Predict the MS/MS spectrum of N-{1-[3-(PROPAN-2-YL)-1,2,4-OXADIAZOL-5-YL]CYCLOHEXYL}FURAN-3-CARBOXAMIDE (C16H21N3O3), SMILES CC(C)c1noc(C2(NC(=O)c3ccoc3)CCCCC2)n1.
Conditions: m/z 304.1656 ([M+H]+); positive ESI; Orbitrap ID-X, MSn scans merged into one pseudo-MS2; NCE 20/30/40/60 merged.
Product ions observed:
(95.0126 1.00) "C5H3O2+",(193.1335 0.35) "C11H17N2O+",(81.0698 0.31) "C6H9+",(79.0541 0.17) "C6H7+",(67.0178 0.11) "C4H3O+",(44.0131 0.11) "CH2NO+",(69.0333 0.10) "C4H5O+",(112.0391 0.10) "C5H6NO2+",(109.0647 0.09) "C7H9O+",(192.1018 0.08) "C11H14NO2+",(304.1657 0.04) "C16H22N3O3+",(53.0386 0.04) "C4H5+",(41.0386 0.03) "C3H5+"
